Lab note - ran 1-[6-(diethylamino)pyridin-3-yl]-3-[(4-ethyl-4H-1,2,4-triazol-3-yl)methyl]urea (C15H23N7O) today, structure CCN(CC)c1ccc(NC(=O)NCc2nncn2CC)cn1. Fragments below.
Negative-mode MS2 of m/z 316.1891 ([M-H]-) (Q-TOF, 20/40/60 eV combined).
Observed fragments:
120.0571 : 100
164.1194 : 99
135.0803 : 78
316.1876 : 3
